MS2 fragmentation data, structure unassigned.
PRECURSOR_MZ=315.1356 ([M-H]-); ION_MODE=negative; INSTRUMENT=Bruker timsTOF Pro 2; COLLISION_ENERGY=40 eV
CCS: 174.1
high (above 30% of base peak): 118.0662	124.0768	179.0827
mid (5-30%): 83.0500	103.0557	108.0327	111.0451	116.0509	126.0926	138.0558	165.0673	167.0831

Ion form [M-H]-; neutral M computed as 315.1356 + 1.0073 = 316.1429.
At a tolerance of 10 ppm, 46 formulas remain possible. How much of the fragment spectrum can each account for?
C10H20N8O2S -0.4 ppm, 100%
C17H20N2O4 +1.8 ppm, 100%
C14H21FN2O5 -1.8 ppm, 100%
Tie-break: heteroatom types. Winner C17H20N2O4 (+1.8 ppm, RDBE 9); runner-up C10H20N8O2S needs more element kinds.
Here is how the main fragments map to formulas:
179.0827 C9H11N2O2-, loss of C8H8O2
167.0831 C8H11N2O2-, loss of C9H8O2
165.0673 C8H9N2O2-, loss of C9H10O2
138.0558 C7H8NO2-, loss of C10H11NO2
126.0926 C7H12NO-, loss of C10H7NO3
124.0768 C7H10NO-, loss of C10H9NO3
118.0662 C8H8N-, loss of C9H11NO4
116.0509 C8H6N-, loss of C9H13NO4
103.0557 C8H7-, loss of C9H12N2O4
Best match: 2-{[3-methyl-5-(propan-2-yl)-1,2-oxazol-4-yl]formamido}-3-phenylpropanoic acid (C17H20N2O4), SMILES Cc1noc(C(C)C)c1C(=O)NC(Cc1ccccc1)C(=O)O
